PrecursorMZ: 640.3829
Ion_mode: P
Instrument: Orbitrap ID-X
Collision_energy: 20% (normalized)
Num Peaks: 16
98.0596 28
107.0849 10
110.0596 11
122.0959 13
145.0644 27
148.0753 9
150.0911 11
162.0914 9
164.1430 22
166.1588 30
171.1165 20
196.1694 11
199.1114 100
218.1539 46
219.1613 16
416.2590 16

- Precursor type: [M+H]+
- Top-ranked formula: C37H53NO8
- formula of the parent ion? C37H54NO8+
- Assign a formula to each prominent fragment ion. 219.1613 C14H21NO+; 218.1539 C14H20NO+; 166.1588 C11H20N+; 164.1430 C11H18N+; 98.0596 C5H8NO+
- What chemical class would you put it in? Phenylpropanoids and polyketides > Macrolides and analogues > Milbemycins
- Functional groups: lactone, alcohol
- Assigned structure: CON=C1CC2(CC3CC(CC=C(C)CC(C)C=CC=C4COC5C(O)C(C)=CC(C(=O)O3)C45O)O2)OC(C(C)=CC(C)C)C1C
- What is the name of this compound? Moxidectin
